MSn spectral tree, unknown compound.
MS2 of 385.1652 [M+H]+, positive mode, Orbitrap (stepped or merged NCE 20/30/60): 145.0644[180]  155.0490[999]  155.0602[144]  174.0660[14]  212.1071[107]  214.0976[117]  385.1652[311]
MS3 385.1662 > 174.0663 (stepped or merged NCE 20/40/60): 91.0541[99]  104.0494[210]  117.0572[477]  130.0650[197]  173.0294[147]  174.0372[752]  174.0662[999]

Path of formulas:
C23H21N4O2+ -(C14H13NO)-> C9H8N3O+
FORMULA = C23H20N4O2
SMILES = c12ccccc1ccc(C(=O)NCCCn1nc(-c3ccncc3)ccc1=O)c2
